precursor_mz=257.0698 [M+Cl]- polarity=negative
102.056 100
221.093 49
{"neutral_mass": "222.1004", "candidate_formulas": "C11H14N2O3 (-0.2 ppm), C9H16F2N2S (+0.8 ppm), C6H15ClN6O (+3.7 ppm)", "formula": "C11H14N2O3", "smiles": "OC(=O)C(C)(C)NC(=O)Nc1ccccc1", "instrument": "Orbitrap ID-X", "collision_energy": "merged NCE 15/20/60"}
